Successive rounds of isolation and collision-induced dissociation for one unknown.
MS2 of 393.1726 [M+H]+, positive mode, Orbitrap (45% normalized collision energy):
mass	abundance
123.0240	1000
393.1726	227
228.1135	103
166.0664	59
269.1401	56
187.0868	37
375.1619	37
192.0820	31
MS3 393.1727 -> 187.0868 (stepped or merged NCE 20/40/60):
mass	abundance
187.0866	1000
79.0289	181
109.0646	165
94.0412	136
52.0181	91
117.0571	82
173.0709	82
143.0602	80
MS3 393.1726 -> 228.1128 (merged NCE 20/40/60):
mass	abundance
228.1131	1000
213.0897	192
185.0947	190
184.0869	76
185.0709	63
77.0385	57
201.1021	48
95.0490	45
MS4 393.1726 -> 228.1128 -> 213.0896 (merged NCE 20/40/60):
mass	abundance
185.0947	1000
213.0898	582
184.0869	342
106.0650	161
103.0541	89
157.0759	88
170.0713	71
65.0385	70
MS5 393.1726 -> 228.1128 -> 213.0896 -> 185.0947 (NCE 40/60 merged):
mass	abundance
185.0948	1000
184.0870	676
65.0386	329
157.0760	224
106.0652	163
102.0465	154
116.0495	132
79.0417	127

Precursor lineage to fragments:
C22H22FN4O2+ -(C11H11FN2O)-> C11H11N2O+
C22H22FN4O2+ -(C9H8FNO)-> C13H14N3O+ -(CH3)-> C12H11N3O+ -(CO)-> C11H11N3+
1. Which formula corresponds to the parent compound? C22H21FN4O2
2. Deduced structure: COc1ccc(-c2ccc(N3CCN(C(=O)c4cccc(F)c4)CC3)nn2)cc1
